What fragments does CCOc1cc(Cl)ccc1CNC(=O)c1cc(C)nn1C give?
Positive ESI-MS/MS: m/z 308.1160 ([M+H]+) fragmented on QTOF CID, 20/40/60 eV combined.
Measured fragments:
big peaks (> 30 %) | 141.0107 [C7H6ClO+], 169.0421 [C9H10ClO+], 308.1164 [C15H19ClN3O2+]
mid-size peaks (5–30 %) | 77.0385 [C6H5+], 81.0448 [C4H5N2+], 89.0386 [C7H5+], 97.0762 [C5H9N2+], 105.0701 [C8H9+], 123.0557 [C6H7N2O+], 125.0156 [C7H6Cl+], 134.0728, 152.0822 [C7H10N3O+], 156.0217 [C7H7ClNO+]
